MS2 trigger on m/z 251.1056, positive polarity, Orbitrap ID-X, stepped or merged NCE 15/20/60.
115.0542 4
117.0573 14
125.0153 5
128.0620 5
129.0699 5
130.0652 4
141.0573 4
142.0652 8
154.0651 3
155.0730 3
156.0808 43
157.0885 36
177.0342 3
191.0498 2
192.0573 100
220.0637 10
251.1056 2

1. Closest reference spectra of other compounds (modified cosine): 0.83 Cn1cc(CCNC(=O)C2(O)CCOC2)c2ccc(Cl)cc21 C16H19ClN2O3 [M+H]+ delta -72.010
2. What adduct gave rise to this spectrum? [M+H]+
3. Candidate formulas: C12H15ClN4 (-0.8 ppm), C10H11FN6O (+1.9 ppm), C10H19FN2S2 (+3.8 ppm), C11H19ClO4 (+4.5 ppm); 10 CHNOPSFCl formulas within 5 ppm
4. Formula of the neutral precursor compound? C12H15ClN4
5. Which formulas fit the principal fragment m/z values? 220.0637 C11H11ClN3+, 125.0153 C7H6Cl+
6. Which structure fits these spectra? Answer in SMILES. CNC(C)c1cn(-c2ccc(Cl)cc2C)nn1
